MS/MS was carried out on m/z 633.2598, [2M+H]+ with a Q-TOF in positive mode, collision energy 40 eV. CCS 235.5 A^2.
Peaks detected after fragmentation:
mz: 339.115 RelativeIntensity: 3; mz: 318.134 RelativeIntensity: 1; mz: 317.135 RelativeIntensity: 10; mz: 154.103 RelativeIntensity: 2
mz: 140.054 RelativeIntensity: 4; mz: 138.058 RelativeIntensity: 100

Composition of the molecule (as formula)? C14H21FN2O3S. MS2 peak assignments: 138.058 C4H12NO2S+. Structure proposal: Cc1cc(F)ccc1CCNC(=O)NC(C)CS(C)(=O)=O.
